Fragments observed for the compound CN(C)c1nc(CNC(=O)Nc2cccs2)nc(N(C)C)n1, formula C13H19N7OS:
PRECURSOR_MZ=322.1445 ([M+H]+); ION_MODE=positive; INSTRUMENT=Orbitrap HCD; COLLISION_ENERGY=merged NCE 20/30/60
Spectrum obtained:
Dominant (over 30%): [110.071	197.151 [C8H17N6+]	223.130 [C9H15N6O+]	322.144 [C13H20N7OS+]]
Intermediate (5 to 30%): [71.060	168.124 [C7H14N5+]]
